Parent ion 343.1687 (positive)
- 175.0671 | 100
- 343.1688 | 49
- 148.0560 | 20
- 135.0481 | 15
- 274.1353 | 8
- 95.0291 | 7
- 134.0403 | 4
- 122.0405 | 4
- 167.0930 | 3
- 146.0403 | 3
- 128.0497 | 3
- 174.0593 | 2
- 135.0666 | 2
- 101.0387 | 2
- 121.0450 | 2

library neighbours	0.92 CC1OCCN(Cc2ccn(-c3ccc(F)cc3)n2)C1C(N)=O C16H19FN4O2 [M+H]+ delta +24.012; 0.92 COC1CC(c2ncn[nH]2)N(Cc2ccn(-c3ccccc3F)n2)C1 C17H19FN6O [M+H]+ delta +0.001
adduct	[M+H]+
candidate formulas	C16H23F5O2 (-1.2 ppm), C17H19FN6O (+2.9 ppm), C13H28Cl2N4O2 (+7.3 ppm); 54 CHNOPSFCl formulas within 10 ppm
formula	C17H19FN6O
precursor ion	C17H20FN6O+
groups	methoxy, tertiary amine, benzene ring, pyrrolidine, pyrazole, aryl fluoride
name	5-[(2S,4R)-1-{[1-(4-fluorophenyl)-1H-pyrazol-3-yl]methyl}-4-methoxypyrrolidin-2-yl]-1H-1,2,4-triazole
smiles	COC1CC(c2ncn[nH]2)N(Cc2ccn(-c3ccc(F)cc3)n2)C1
instrument	Bruker timsTOF Pro 2
collision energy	20/40/60 eV combined
ccs	181.4
